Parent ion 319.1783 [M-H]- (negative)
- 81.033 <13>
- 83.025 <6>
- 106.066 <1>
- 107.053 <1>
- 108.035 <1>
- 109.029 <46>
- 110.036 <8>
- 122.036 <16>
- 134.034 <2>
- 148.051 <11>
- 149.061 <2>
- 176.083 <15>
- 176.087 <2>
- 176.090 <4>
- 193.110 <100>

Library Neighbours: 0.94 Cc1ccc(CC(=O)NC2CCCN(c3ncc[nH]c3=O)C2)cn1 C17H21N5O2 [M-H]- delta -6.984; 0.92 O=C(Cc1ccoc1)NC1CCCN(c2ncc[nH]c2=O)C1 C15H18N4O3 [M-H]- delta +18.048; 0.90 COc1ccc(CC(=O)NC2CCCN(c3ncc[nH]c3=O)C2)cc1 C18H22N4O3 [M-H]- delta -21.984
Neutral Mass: 320.1848
Formula: C16H24N4O3
Precursor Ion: C16H23N4O3-
Fragments: 193.110 C9H13N4O-; 176.083 C9H10N3O-; 122.036 C5H4N3O-; 109.029 C6H5O2-; 81.033 C5H5O-
Smiles: O=C(CC1(O)CCCC1)NC1CCCN(c2ncc[nH]c2=O)C1
Name: 2-(1-hydroxycyclopentyl)-N-[1-(3-oxo-3,4-dihydropyrazin-2-yl)piperidin-3-yl]acetamide
Instrument: Bruker timsTOF Pro 2
Collision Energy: 60 eV
Ccs: 177.3
